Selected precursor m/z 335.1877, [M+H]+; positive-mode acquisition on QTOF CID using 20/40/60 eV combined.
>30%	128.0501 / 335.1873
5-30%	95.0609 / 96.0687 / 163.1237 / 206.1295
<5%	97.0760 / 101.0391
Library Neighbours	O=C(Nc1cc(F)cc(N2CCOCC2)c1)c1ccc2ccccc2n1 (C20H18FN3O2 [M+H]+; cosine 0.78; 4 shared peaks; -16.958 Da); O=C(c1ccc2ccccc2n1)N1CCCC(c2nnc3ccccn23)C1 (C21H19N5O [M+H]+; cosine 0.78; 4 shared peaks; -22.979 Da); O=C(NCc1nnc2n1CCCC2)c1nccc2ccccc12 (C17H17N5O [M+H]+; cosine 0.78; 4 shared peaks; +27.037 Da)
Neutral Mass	334.1794
Candidate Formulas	C20H22N4O (+3.2 ppm), C17H32ClO2P (-7.2 ppm), C14H27ClN4O3 (+9.7 ppm); 30 CHNOPSFCl formulas within 10 ppm
Formula	C20H22N4O
Rdbe	12
Smiles	n1c(C(=O)N2CCC(Cc3nccn3C)CC2)ccc2ccccc12
